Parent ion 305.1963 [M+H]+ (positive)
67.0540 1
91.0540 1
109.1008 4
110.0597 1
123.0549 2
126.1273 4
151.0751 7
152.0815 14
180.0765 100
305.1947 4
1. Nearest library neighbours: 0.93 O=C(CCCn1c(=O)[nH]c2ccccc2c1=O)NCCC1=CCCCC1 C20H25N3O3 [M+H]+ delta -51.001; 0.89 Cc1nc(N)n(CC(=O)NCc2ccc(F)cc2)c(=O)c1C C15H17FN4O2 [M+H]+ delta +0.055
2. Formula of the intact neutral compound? C16H24N4O2
3. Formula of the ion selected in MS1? C16H25N4O2+
4. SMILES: CCc1cc(=O)n(CC(=O)NCCC2=CCCCC2)c(N)n1
5. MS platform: Orbitrap ID-X
6. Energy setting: NCE 20/30/60 merged
